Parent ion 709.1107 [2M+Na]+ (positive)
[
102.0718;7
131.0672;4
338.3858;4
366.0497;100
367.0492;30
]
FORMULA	C14H12F3N3O2S
PRECURSOR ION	C28H24F6N6NaO4S2+
RDBE	9
SMILES	CC1C(=O)NCCN1C(=O)c1cccc2sc(C(F)(F)F)nc12
INSTRUMENT	Bruker timsTOF Pro 2
COLLISION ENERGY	40 eV
CCS	292.9
